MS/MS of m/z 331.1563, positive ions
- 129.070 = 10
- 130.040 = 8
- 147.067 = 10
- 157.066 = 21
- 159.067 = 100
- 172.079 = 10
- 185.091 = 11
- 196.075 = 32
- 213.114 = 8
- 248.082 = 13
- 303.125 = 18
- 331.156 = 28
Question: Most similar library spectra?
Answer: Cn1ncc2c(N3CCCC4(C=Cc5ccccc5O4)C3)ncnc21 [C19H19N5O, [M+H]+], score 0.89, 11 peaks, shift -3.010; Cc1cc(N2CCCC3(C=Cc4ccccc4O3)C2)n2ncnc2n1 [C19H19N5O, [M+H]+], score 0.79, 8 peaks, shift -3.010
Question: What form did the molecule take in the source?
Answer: [M+H]+
Question: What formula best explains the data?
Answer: C20H18N4O
Question: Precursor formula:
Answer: C20H19N4O+
Question: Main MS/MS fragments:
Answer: 303.125 C18H15N4O+; 248.082 C15H10N3O+; 159.067 C8H7N4+; 157.066 C11H9O+; 147.067 C7H7N4+
Question: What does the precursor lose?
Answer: C2H4 (ethylene) to 303.125
Question: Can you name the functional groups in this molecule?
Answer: benzene ring; pyridine; piperidine
Question: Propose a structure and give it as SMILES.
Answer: C1=CC2(CCCN(c3ccc4nccnc4n3)C2)Oc2ccccc21
Question: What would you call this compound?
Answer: 1'-{pyrido[2,3-b]pyrazin-6-yl}spiro[chromene-2,3'-piperidine]
Question: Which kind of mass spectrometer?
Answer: Bruker timsTOF Pro 2
Question: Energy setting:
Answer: 40 eV
Question: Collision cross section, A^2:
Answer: 171.8
